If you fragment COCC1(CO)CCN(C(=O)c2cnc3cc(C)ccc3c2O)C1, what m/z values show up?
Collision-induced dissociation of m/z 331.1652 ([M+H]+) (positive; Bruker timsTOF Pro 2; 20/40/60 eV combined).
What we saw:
| MZ | intensity | label |
| :-: | :-: | :-: |
| 77.039 | 4 | C6H5+ |
| 96.081 | 22 | C6H10N+ |
| 103.055 | 12 |  |
| 114.092 | 6 | C6H12NO+ |
| 128.107 | 3 | C7H14NO+ |
| 130.065 | 30 | C9H8N+ |
| 142.066 | 7 | C10H8N+ |
| 146.118 | 100 | C7H16NO2+ |
| 158.060 | 18 | C10H8NO+ |
| 186.055 | 100 | C11H8NO2+ |
| 204.066 | 4 |  |
| 331.166 | 56 | C18H23N2O4+ |
